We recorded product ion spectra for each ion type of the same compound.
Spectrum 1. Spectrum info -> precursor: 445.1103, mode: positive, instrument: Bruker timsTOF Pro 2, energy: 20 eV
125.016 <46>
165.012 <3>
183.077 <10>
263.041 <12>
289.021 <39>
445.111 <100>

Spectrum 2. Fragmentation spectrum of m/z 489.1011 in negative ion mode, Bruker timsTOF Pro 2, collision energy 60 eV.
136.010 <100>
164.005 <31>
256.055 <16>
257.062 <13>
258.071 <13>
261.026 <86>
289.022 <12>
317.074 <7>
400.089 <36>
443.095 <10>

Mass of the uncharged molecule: 444.1030 from 445.1103 as [M+H]+; 444.1029 from 489.1011 as [M+HCOO]-.
{"formula": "C21H21ClN4O3S", "fragments": "from the [M+HCOO]- precursor, 400.089 C20H19ClN3O2S-, 261.026 C13H10ClN2S-, 258.071 C13H12N3OS-, 256.055 C13H10N3OS-, 136.010 C6H4N2S-", "smiles": "Cc1nn(Cc2ccc(Cl)cc2)c2sc(C(=O)N3CCC4(CC3)COC(=O)N4)cc12"}
